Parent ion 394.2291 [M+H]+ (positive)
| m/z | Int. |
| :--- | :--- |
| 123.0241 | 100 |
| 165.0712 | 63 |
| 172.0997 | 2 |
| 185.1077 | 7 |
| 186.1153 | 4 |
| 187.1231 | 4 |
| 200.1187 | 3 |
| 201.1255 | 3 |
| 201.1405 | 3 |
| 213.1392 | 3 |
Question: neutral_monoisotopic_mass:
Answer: 393.2216
Question: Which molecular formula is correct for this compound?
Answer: C24H28FN3O
Question: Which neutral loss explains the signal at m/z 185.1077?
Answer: C12H16FNO
Question: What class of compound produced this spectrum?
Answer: Organic oxygen compounds > Organooxygen compounds > Carbonyl compounds
Question: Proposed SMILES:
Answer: CN1CCN2c3c(cccc31)C1CN(CCCC(=O)c3ccc(F)cc3)CCC12
Question: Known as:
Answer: lumateperone
Question: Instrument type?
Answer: Orbitrap ID-X
Question: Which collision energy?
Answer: 60% (normalized)
